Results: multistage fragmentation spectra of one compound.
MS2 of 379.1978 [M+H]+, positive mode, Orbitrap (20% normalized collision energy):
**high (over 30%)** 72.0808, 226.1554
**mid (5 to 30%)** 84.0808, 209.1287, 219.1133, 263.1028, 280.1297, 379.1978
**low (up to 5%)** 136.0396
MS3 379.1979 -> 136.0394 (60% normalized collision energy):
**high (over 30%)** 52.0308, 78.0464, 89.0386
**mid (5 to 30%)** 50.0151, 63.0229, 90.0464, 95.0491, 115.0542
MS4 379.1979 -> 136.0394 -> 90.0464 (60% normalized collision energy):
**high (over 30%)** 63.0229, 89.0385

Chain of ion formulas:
C18H27N4O5+ -(C11H21N3O3)-> C7H6NO2+ -(NO2)-> C7H6+
{"formula": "C18H26N4O5", "class": "Amino acids, peptides, and analogues", "smiles": "NC(CCCCNC(=O)OCc1ccc([N+](=O)[O-])cc1)C(=O)N1CCCC1"}
